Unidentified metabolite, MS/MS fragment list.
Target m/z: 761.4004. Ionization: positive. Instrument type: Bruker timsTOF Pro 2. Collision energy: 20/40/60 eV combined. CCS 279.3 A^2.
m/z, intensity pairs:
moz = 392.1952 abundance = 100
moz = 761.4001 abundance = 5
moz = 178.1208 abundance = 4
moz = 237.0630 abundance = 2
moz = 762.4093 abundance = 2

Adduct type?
[2M+Na]+
Predicted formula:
C21H27N3O3
What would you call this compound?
3,3-dimethyl-N-[(1-methyl-2-oxo-1,2-dihydroquinolin-3-yl)methyl]-2-(oxolan-2-yl)azetidine-1-carboxamide
Structure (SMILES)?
c12ccccc1cc(CNC(=O)N1CC(C)(C)C1C1CCCO1)c(=O)n2C
